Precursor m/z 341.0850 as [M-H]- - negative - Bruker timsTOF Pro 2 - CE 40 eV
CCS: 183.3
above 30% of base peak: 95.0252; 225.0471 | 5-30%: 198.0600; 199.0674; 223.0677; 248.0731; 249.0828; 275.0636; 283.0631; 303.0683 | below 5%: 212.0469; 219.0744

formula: C17H12F2N4O2
smiles: O=C(Nc1ccc(F)cc1Nc1ccccc1F)c1ccc(=O)[nH]n1
